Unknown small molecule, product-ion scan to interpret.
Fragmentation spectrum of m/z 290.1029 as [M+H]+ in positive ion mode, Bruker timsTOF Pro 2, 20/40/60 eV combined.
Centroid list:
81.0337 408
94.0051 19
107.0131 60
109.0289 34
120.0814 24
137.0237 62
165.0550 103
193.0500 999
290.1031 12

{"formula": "C15H15NO5", "smiles": "COc1cc(C(=O)NCc2ccco2)cc2c1OCCO2", "name": "N-[(furan-2-yl)methyl]-8-methoxy-2,3-dihydro-1,4-benzodioxine-6-carboxamide"}
